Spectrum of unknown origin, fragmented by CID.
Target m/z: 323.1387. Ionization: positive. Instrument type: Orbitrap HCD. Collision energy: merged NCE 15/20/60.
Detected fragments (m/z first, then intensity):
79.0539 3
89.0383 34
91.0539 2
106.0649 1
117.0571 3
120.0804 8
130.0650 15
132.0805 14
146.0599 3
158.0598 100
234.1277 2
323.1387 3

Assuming [M+H]+, subtracting the adduct gives 323.1387 - 1.0073 = 322.1314 Da for the neutral.
Of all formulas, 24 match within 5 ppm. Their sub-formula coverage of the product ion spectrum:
C19H18N2O3 -1.0 ppm, 100%
C13H19N6O2P +2.2 ppm, 100%
C12H15FN8O2 +3.8 ppm, 100%
Candidate C19H18N2O3 preferred (-1.0 ppm, RDBE 12); candidates such as C13H19N6O2P achieve the same coverage only with more heteroatom kinds.
Peak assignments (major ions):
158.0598 C10H8NO+, loss of C9H11NO2
146.0599 C9H8NO+, loss of C10H11NO2
132.0805 C9H10N+, loss of C10H9NO3
130.0650 C9H8N+, loss of C10H11NO3
120.0804 C8H10N+, loss of C11H9NO3; phenylalanine immonium
89.0383 C7H5+, loss of C12H14N2O3
79.0539 C6H7+, loss of C13H12N2O3
Each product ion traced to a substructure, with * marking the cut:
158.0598 *C(=O)c1cc2ccccc2n1C
132.0805 *c1cc2ccccc2n1C
130.0650 *c1cc2ccccc2n1C
120.0804 *NC(*)Cc1ccccc1
Identification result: EiM08-36801 (C19H18N2O3) with SMILES OC(=O)C(Cc1ccccc1)NC(=O)c1cc2ccccc2n1C.
